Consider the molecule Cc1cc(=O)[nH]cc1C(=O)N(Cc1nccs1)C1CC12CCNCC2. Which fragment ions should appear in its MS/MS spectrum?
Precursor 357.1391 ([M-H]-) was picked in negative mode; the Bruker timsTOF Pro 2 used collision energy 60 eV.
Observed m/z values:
106.0301 7 C6H4NO-
107.0376 100
135.0327 8
136.0396 4 C7H6NO2-
159.0568 6 C9H7N2O-
161.0360 4 C8H5N2O2-
163.0521 4 C8H7N2O2-
175.0518 8 C9H7N2O2-
Ion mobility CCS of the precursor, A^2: 186.8
